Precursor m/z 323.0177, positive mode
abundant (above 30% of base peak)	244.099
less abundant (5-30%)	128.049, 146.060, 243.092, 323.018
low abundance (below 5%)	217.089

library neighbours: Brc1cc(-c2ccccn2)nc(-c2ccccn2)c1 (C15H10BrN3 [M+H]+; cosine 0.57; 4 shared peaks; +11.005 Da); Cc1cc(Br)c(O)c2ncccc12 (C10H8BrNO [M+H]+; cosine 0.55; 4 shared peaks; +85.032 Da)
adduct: [M+H]+
formula: C17H11BrN2
rdbe: 13
smiles: Brc1ccc(-c2cn3c(ccc4ccccc43)n2)cc1
instrument: Orbitrap ID-X
collision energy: 60% (normalized)
